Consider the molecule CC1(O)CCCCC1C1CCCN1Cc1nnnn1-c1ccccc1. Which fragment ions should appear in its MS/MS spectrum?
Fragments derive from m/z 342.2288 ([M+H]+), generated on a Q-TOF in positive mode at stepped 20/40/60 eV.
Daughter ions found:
70.0658 : 44 "C4H8N+", 77.0392 : 31 "C6H5+", 84.0813 : 34 "C5H10N+", 100.0764 : 381, 109.1020 : 43 "C8H13+", 131.0614 : 227, 166.1599 : 20 "C11H20N+", 178.1601 : 293 "C12H20N+", 196.1709 : 999 "C12H22NO+", 228.1249 : 55 "C12H14N5+", 324.2191 : 50 "C19H26N5+", 342.2292 : 122 "C19H28N5O+"
